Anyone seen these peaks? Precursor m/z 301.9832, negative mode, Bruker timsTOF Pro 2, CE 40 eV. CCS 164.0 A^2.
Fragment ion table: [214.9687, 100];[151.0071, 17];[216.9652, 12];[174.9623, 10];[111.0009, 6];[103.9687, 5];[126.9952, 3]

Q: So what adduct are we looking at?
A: [M-H]-
Q: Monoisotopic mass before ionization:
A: 302.9903
Q: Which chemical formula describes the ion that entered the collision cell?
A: C10H9ClN3O2S2-
Q: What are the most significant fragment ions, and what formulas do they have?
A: 174.9623 C6H4ClO2S-; 111.0009 C6H4Cl-
Q: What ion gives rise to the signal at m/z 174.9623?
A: C6H4ClO2S-
Q: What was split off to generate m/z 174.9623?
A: C4H5N3S
Q: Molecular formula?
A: C10H10ClN3O2S2
Q: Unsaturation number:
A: 7
Q: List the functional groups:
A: aniline nitrogen; sulfonamide; benzene ring; aryl chloride
Q: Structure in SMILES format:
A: CCc1nnc(NS(=O)(=O)c2ccc(Cl)cc2)s1
